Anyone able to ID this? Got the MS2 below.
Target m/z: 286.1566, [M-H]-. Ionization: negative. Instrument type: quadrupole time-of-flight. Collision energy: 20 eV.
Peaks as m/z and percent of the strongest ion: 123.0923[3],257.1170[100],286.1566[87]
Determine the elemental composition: C16H21N3O2
Proposed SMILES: n1[nH]c(C(=O)Nc2ccc(OCC)cc2)cc1CC(C)C
